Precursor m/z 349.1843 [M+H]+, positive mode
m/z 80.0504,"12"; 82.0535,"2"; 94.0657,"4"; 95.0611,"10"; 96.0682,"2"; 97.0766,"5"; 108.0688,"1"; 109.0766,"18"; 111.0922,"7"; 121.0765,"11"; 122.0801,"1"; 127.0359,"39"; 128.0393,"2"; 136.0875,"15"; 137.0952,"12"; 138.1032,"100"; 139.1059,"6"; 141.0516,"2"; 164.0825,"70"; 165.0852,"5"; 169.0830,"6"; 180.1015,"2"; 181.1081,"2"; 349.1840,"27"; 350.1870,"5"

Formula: C18H22F2N4O
Fragments: 169.0830 C10H11F2+; 164.0825 C8H10N3O+; 127.0359 C7H5F2+; 121.0765 C7H9N2+; 111.0922 C6H11N2+; 109.0766 C6H9N2+; 97.0766 C5H9N2+
Groups: urea, benzene ring, pyrimidine, aryl fluoride
Name: 1-[1-(2,4-difluorophenyl)-2-methylpropyl]-3-[(2,6-dimethylpyrimidin-4-yl)methyl]urea
Smiles: c1(C)nc(C)cc(CNC(=O)NC(c2ccc(F)cc2F)C(C)C)n1
Instrument: Bruker timsTOF Pro 2
Collision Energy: stepped 20/40/60 eV
Ccs: 184.8
